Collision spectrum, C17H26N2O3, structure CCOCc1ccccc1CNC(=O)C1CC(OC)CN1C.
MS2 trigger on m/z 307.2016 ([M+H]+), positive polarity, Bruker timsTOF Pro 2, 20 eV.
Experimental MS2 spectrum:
> 30 %: 114.0917 [C6H12NO+], 307.2024 [C17H27N2O3+]. 5–30 %: 82.0653 [C5H8N+], 261.1605 [C15H21N2O2+].
CCS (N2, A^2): 170.8
